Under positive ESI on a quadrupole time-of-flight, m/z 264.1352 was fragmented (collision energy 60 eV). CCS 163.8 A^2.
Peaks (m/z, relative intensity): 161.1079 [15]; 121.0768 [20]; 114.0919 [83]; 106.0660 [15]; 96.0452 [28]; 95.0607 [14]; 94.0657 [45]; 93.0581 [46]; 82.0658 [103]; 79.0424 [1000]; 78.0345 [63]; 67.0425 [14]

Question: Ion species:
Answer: [M+H]+
Question: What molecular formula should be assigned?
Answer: C13H17N3O3
Question: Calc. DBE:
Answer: 7
Question: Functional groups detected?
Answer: amide, methoxy, pyridine, pyrrolidine
Question: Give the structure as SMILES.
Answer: COCC1(C(N)=O)CCCN1C(=O)c1ccncc1
